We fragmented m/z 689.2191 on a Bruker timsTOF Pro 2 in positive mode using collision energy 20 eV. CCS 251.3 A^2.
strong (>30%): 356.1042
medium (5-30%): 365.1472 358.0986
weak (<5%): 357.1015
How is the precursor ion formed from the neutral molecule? [2M+Na]+
Q: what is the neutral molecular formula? C16H19N3O3S
Which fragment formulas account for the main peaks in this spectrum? 356.1042 C16H19N3NaO3S+
